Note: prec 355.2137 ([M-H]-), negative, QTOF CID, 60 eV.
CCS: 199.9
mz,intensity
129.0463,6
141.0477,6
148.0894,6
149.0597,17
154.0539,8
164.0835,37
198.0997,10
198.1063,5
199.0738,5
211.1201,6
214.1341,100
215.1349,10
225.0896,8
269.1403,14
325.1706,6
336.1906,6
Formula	C20H28N4O2
Name	N-(3-tert-butyl-1-phenyl-1H-pyrazol-5-yl)-2-(3-hydroxy-3-methylpyrrolidin-1-yl)acetamide
Smiles	CC1(O)CCN(CC(=O)Nc2cc(C(C)(C)C)nn2-c2ccccc2)C1
